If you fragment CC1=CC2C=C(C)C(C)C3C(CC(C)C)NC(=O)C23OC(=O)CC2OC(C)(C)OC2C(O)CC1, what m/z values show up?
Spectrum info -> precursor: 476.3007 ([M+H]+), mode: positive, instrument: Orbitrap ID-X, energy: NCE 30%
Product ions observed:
- big peaks, over 30%: 400.248 418.259 232.170 382.237 86.096 364.227 356.258 316.227
- mid-size peaks, 5 to 30%: 218.154 338.247 206.154 121.065 312.232 89.060 220.170 300.232
